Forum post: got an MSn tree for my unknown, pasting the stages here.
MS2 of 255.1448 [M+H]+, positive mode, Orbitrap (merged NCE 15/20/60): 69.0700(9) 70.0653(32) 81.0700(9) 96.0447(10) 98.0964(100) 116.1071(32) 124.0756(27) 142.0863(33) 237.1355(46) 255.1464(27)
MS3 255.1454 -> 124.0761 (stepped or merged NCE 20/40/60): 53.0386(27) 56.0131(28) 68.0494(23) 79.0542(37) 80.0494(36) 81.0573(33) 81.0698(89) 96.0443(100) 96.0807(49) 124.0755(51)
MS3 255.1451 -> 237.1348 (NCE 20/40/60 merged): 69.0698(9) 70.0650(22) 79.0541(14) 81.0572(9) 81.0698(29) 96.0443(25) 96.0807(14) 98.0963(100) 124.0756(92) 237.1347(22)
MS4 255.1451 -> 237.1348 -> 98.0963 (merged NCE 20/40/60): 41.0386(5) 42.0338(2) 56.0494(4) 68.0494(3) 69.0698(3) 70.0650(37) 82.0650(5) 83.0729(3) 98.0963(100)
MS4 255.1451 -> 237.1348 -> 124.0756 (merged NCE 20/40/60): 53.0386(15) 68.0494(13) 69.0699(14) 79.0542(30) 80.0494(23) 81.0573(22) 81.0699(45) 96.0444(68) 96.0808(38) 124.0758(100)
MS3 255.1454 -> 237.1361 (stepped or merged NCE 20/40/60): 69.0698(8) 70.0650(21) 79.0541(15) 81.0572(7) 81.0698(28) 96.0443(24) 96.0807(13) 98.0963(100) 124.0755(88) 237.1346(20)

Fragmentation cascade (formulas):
C11H19N4O3+ -(C4H9N3O2)-> C7H10NO+
C11H19N4O3+ -(H2O)-> C11H17N4O2+ -(C5H5N3O2)-> C6H12N+
C11H19N4O3+ -(H2O)-> C11H17N4O2+ -(C4H7N3O)-> C7H10NO+
1. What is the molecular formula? C11H18N4O3
2. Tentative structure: Cc1nc(CNC(=O)N2CCCC(C)(O)C2)no1
